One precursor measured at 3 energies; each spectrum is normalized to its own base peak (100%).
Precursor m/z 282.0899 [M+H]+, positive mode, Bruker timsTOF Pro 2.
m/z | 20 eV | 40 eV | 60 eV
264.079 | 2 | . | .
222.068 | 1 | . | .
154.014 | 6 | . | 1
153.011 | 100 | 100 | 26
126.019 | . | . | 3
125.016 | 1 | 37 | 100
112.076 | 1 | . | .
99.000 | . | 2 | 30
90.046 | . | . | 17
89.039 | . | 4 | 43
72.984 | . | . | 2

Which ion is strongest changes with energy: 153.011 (C8H6ClO+) at the low end, 125.016 (C7H6Cl+) at the high end.
fragments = 153.011 C8H6ClO+; 125.016 C7H6Cl+; 89.039 C7H5+
formula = C14H16ClNO3
name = 3-[1-(2-chloro-4-methylphenyl)-N-cyclopropylformamido]propanoic acid
smiles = Cc1ccc(C(=O)N(CCC(=O)O)C2CC2)c(Cl)c1
